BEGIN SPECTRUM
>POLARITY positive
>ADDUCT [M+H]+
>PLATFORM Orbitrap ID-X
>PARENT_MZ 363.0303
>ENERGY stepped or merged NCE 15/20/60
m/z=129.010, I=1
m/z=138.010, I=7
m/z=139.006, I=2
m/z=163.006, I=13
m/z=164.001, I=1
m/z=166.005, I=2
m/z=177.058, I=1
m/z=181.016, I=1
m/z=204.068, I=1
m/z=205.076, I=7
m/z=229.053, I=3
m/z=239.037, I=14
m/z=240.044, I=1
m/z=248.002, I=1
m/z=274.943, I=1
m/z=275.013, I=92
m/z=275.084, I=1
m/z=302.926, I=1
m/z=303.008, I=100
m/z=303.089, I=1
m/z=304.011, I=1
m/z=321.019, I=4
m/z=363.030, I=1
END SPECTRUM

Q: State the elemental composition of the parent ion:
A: C17H13Cl2N2O3+
Q: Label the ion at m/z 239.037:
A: C14H8ClN2+
Q: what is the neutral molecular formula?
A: C17H12Cl2N2O3
Q: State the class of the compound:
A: Organoheterocyclic compounds > Benzodiazepines > 1,4-benzodiazepines
Q: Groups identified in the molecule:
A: ester; lactam; benzene ring; aryl chloride
Q: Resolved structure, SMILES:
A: CC(=O)OC1N=C(c2ccccc2Cl)c2cc(Cl)ccc2NC1=O
Q: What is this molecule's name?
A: Lorazepam acetate
